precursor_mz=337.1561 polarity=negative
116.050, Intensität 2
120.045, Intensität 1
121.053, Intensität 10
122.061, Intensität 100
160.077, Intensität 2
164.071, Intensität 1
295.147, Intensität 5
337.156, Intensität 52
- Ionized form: [M-H]-
- Give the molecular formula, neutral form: C20H22N2O3
- Substructure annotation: amide, phenol, benzene ring
- Write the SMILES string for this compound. C1(CCC(=O)Nc2cc(C)ccc2O)CN(C(C)=O)c2ccccc21
- Instrument: Bruker timsTOF Pro 2
- CE: stepped 20/40/60 eV
- Collision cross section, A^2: 182.1
